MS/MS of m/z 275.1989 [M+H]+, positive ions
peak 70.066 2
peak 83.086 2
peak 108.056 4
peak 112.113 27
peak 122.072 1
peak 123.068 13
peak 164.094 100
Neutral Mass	274.1906
Candidate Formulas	C11H23FN6O (-0.4 ppm), C16H25F3 (+2.9 ppm), C13H27ClN4 (-2.9 ppm), C14H22N6 (+3.8 ppm), C11H26N6S (-8.5 ppm); 7 CHNOPSFCl formulas within 10 ppm
Formula	C14H22N6
Fragments	164.094 C7H10N5+, 112.113 C7H14N+
Smiles	Cc1cc(NC(C)C2CCNCC2)n2nc(C)nc2n1
Instrument	Bruker timsTOF Pro 2
Collision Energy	40 eV
